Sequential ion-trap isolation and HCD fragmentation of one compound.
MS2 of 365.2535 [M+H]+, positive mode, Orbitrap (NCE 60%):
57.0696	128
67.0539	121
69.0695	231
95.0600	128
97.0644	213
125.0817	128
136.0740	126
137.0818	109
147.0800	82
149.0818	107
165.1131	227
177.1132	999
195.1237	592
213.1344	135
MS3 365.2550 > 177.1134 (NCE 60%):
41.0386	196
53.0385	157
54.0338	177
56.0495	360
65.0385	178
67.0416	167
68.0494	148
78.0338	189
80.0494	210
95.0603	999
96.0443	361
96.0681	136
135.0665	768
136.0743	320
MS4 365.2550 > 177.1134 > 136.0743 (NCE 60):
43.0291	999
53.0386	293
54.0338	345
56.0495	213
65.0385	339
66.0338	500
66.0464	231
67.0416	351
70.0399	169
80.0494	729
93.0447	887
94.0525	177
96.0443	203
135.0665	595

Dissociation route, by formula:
C19H33N4O3+ -(C10H20O3)-> C9H13N4+ -(C3H5)-> C6H8N4+
{"formula": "C19H32N4O3", "smiles": "CC1CN(c2nnc(C3CCCO3)n2CC(C)C)CC2(CCOCC2)O1"}
